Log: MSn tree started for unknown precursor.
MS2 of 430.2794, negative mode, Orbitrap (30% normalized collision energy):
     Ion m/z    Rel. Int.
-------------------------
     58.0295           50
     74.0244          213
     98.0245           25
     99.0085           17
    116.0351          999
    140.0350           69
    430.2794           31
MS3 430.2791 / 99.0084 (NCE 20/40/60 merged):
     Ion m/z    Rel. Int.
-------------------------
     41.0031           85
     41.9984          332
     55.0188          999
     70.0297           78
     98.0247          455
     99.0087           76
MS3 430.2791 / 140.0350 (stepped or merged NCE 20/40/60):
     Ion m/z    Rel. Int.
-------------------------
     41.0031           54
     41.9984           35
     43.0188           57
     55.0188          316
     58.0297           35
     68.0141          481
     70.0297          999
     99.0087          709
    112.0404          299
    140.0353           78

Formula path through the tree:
C22H40NO7-, minus C18H37NO4 gives C4H3O3-
C22H40NO7-, minus C16H34O4 gives C6H6NO3-
Precursor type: [M-H]-. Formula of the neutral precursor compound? C22H41NO7. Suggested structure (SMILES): CCCCCCC(O)CCCCCCC=CC(O)C(OC(C)=O)C(O)C(N)C(=O)O. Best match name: Fumifungin. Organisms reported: Aspergillus fumigatus.
